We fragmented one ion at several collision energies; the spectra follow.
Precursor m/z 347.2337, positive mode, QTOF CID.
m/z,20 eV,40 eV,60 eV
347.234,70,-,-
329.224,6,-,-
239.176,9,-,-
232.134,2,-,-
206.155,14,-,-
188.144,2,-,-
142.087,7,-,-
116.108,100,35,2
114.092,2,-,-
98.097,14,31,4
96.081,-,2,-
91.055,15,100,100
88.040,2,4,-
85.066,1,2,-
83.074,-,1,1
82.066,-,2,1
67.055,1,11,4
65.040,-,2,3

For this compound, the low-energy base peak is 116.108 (C6H14NO+) and the high-energy base peak is 91.055 (C7H7+).
Ionization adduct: [M+H]+. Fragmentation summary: 206.155 C13H20NO+, 116.108 C6H14NO+, 98.097 C6H12N+, 91.055 C7H7+, 67.055 C5H7+. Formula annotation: C20H30N2O3. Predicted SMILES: CN(CC1CC(O)C1)C(=O)NC1CC(OCc2ccccc2)C1(C)C. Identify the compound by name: 1-[3-(benzyloxy)-2,2-dimethylcyclobutyl]-3-[(3-hydroxycyclobutyl)methyl]-3-methylurea.
